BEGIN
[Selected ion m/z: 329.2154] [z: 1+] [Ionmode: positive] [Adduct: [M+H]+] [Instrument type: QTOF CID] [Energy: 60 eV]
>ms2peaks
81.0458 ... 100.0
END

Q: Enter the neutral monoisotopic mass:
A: 328.2075
Q: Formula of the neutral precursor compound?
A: C16H26F2N4O
Q: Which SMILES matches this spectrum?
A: CC(C)(C)n1cc(CN2CCCCC2C(=O)NCC(F)F)cn1
